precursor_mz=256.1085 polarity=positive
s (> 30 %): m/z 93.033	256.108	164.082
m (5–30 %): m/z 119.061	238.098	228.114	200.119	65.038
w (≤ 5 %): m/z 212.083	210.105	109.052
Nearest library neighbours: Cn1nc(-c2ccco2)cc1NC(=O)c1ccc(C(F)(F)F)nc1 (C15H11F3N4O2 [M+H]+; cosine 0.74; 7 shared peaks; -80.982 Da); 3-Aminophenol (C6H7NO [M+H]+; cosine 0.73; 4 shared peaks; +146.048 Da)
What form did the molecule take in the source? [M+H-H2O]+
State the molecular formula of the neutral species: C14H15N3O3
Can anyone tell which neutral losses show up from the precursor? H2O (water) to 238.098, CO (carbon monoxide) to 228.114
Structural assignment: O=C(NC1CC2(C(=O)O)CC12)c1ccnc(C2CC2)n1
Instrument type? Bruker timsTOF Pro 2
CE: 20 eV
CCS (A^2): 159.4
